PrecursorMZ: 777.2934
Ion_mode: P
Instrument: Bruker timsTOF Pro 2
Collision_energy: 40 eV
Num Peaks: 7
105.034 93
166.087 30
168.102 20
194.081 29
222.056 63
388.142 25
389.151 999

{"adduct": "[2M+H]+", "formula": "C23H20N2O4", "diagnostic_ions": "105.034 = benzoyl", "rdbe": "15", "smiles": "COc1ccc(N(C)C(=O)c2ccc3noc(-c4ccccc4)c3c2)cc1OC"}
